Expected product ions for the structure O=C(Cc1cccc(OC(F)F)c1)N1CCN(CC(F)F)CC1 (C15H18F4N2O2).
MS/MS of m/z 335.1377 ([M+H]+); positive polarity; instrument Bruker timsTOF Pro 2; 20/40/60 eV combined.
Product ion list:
strong (>30%): 335.138 157.047 151.105
medium (5-30%): 315.131 292.096 267.131 160.076 149.089 109.045 108.062 107.049 88.056
CCS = 165.2
